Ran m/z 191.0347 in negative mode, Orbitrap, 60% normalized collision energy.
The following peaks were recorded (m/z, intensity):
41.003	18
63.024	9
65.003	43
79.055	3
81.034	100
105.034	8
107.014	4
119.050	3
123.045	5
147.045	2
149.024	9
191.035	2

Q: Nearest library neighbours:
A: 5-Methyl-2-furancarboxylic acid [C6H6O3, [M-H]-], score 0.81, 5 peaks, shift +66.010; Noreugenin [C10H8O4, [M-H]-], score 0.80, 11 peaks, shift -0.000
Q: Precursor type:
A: [M-H]-
Q: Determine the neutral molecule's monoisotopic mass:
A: 192.0423
Q: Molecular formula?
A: C10H8O4
Q: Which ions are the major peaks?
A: 149.024 C8H5O3-, 119.050 C8H7O-
Q: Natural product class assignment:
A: Shikimates and Phenylpropanoids; Coumarins; Isocoumarins
Q: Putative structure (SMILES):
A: Cc1cc2cc(O)cc(O)c2c(=O)o1
Q: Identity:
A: 3,4-Dehydro-6-hydroxymellein
